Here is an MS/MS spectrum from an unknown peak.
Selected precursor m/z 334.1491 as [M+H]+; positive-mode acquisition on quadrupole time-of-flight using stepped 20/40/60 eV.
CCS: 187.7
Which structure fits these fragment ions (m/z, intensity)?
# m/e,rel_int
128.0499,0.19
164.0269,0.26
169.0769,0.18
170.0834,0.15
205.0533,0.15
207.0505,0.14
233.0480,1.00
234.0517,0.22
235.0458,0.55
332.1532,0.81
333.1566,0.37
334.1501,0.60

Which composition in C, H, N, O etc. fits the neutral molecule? C13H18F3N5O2. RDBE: 6. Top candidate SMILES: Cn1cc(C(=O)N2CCCN(CC(N)=O)CC2)c(C(F)(F)F)n1. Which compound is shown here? 2-{4-[1-methyl-3-(trifluoromethyl)-1H-pyrazole-4-carbonyl]-1,4-diazepan-1-yl}acetamide.
